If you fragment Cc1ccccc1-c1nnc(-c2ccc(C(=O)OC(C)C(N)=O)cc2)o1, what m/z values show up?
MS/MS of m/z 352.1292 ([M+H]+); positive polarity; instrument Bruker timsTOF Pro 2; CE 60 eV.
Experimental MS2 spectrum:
DOMINANT (above 30% of base peak): 91.0546 [C7H7+] 119.0496 [C8H7O+]
INTERMEDIATE (5-30%): 65.0388 118.0657 121.0288 [C7H5O2+] 149.0241 238.0860
MINOR (below 5%): 90.0340 93.0335 [C6H5O+] 116.0500 117.0578 148.0402 [C8H6NO2+] 178.0781
CCS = 192.7
